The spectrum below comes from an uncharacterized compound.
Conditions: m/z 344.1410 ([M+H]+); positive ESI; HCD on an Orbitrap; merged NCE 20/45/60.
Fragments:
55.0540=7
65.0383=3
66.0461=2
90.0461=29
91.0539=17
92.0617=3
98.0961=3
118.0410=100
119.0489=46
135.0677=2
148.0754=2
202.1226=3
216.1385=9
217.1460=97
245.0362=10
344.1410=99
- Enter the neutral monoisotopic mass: 343.1339
- What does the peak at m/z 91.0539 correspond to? C7H7+
- From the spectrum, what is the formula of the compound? C20H22ClNO2
- Putative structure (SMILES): c1ccc(C(=O)N2CCCCC2C)cc1COc1ccccc1Cl
